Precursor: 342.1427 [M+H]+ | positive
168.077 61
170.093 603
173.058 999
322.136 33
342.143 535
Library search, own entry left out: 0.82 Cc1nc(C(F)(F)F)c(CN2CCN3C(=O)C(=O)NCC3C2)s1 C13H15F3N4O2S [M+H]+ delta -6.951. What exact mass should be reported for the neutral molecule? 341.1351. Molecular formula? C16H18F3N3O2. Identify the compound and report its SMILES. Cc1cc(C(F)(F)F)ccc1CN1CCN2C(=O)C(=O)NCC2C1. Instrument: Bruker timsTOF Pro 2. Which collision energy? 20 eV. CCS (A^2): 183.6.
